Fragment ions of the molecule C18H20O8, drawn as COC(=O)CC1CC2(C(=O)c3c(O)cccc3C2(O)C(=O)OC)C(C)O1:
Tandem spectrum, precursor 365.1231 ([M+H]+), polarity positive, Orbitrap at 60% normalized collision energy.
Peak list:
m/z = 183.0443; intensity = 100
m/z = 211.0394; intensity = 34
m/z = 200.0471; intensity = 20
m/z = 155.0491; intensity = 18
m/z = 187.0393; intensity = 17
m/z = 159.0441; intensity = 15
m/z = 215.0708; intensity = 12
m/z = 185.0601; intensity = 11
m/z = 172.0521; intensity = 11
m/z = 139.0543; intensity = 8
m/z = 149.0234; intensity = 7
m/z = 181.0651; intensity = 6
m/z = 213.0548; intensity = 6
m/z = 157.0648; intensity = 5
m/z = 227.0706; intensity = 4
m/z = 209.0602; intensity = 4
